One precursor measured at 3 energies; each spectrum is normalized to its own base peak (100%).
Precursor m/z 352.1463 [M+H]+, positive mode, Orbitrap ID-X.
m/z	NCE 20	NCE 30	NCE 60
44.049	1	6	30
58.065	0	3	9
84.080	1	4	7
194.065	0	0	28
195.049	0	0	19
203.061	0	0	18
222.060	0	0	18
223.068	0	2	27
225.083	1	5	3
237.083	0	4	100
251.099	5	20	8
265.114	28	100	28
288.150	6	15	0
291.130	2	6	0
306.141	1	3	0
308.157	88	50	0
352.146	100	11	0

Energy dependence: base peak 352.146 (C17H20F2N3O3+) at low CE -> 237.083 (C12H11F2N2O+) at high CE.
Molecular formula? C17H19F2N3O3. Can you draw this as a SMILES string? CCn1cc(C(=O)O)c(=O)c2cc(F)c(N3CCNC(C)C3)c(F)c21. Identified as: lomefloxacin.
